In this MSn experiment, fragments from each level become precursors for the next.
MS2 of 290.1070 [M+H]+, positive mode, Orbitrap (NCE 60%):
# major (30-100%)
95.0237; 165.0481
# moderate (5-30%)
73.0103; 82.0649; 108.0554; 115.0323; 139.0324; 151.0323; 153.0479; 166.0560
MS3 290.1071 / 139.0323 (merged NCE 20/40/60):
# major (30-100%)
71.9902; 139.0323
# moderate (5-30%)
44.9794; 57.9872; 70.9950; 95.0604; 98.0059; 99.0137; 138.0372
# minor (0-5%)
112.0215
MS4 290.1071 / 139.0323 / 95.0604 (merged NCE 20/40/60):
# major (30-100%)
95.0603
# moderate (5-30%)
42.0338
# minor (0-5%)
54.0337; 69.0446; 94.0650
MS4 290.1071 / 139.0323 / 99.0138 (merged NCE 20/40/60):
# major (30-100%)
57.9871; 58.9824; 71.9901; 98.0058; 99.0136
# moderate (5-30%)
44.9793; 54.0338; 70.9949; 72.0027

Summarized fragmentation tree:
C13H16N5OS+, minus C7H9N3O gives C6H7N2S+, minus CS gives C5H7N2+
C13H16N5OS+, minus C7H9N3O gives C6H7N2S+, minus C2H2N gives C4H5NS+
formula: C13H15N5OS
smiles: Cc1cn2c(CN(C)C(=O)c3cn[nH]c3)c(C)nc2s1
